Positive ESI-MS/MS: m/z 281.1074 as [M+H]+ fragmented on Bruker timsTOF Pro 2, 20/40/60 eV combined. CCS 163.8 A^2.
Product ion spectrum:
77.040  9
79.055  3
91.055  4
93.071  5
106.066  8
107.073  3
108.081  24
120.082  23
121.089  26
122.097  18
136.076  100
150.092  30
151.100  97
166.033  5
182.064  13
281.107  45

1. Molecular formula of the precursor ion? C12H17N4O2S+
2. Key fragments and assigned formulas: 150.092 C9H12NO+, 136.076 C8H10NO+, 121.089 C8H11N+
3. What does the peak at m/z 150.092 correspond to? C9H12NO+
4. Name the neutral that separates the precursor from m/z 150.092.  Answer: C3H5N3OS
5. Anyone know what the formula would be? C12H16N4O2S
6. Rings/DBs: 7
7. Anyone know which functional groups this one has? methoxy; thioether; pyridine
8. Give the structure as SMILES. COc1c(C)cnc(CSc2n[nH]c(=O)n2C)c1C
